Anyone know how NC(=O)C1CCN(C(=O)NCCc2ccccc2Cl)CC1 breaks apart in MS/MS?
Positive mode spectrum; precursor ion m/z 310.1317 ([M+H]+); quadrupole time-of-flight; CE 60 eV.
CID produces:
- TALL (30-100%): 84.0809, 94.0653, 103.0544, 112.0761
- MEDIUM (5-30%): 65.0389, 67.0547, 68.0499, 69.0702, 77.0386, 82.0659, 110.0603, 139.0323
- SHORT (0-5%): 69.0335, 84.0439, 93.0569, 95.0500
